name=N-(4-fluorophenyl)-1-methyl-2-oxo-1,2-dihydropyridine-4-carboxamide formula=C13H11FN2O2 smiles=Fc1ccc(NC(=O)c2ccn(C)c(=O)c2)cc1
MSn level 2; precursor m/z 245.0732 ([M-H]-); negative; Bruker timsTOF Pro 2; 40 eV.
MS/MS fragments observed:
(136.021,24%),(116.015,7%),(108.046,71%),(80.051,100%)
Ion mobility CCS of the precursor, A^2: 155.2
